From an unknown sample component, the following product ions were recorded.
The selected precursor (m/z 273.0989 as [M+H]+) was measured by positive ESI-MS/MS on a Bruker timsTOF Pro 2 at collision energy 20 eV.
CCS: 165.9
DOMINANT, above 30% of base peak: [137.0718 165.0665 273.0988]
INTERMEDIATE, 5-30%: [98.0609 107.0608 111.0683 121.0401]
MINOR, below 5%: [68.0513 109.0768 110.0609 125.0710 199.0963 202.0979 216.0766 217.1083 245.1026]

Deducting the [M+H]+ adduct from the precursor gives 273.0989 - 1.0073 = 272.0916 Da.
Candidate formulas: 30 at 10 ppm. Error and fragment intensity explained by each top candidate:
C10H13FN4O4 -1.7 ppm, 97%
C13H12N4O3 +2.5 ppm, 99%
C11H17N2O4P -3.6 ppm, 96%
C12H17ClN2O3 -4.2 ppm, 96%
C8H13ClN8O +5.7 ppm, 98%
Result: C13H12N4O3 (+2.5 ppm, RDBE 10). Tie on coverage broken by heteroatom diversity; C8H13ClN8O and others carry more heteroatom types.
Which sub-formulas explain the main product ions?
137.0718 C7H9N2O+, loss of C6H4N2O2
125.0710 C6H9N2O+, loss of C7H4N2O2
121.0401 C6H5N2O+, loss of C7H8N2O2
109.0768 C6H9N2+, loss of C7H4N2O3
107.0608 C6H7N2+, loss of C7H6N2O3
Fragment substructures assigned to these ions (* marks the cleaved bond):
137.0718 *Cn1cnc(C)c(C)c1=O
125.0710 *n1cnc(C)c(C)c1=O
121.0401 *n1cnc(C)c(C)c1=O
Formula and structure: C13H12N4O3; n1c(-c2ccco2)noc1Cn1cnc(C)c(C)c1=O
